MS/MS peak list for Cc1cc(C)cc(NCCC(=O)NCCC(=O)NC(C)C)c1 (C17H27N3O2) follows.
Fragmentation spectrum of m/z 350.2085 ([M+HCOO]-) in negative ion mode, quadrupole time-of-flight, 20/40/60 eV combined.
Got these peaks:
less abundant | 100.0765, 112.0762, 120.0811, 129.1029, 171.1139, 191.1186
abundant | 183.1138, 304.2029
